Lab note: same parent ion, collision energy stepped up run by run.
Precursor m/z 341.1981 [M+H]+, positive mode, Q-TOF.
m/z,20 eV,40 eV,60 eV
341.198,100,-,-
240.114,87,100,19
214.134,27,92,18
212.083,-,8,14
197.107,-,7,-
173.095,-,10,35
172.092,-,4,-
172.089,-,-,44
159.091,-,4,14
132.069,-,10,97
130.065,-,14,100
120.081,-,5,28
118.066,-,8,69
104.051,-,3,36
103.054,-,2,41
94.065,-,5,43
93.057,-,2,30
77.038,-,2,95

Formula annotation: C19H24N4O2. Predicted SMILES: Cc1c(C2CC2)nn(-c2ccccc2)c1NC(=O)NCC1(O)CCC1.
